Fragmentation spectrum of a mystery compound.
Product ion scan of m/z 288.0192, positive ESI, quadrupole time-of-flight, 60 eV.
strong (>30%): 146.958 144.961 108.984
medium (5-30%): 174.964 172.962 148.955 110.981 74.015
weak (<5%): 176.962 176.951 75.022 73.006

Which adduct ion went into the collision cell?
[M+H]+
Write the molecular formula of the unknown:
C12H11Cl2NO3
What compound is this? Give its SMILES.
O=C(O)C1CCN(C(=O)c2ccc(Cl)c(Cl)c2)C1
